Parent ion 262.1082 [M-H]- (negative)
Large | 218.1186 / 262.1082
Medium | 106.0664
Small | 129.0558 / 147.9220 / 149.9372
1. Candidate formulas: C14H17NO4 (-1.1 ppm), C9H18ClN5O2 (+2.2 ppm), C8H18N5O3P (+2.9 ppm), C15H18FNS (+4.1 ppm); 8 CHNOPSFCl formulas within 5 ppm
2. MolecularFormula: C14H17NO4
3. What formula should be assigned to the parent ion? C14H16NO4-
4. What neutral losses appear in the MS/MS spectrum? CO2 (carbon dioxide) to 218.1186
5. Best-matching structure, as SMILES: Cc1cc(NC(=O)C2CCOCC2)ccc1C(=O)O
6. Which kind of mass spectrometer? Orbitrap ID-X
7. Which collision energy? NCE 20%
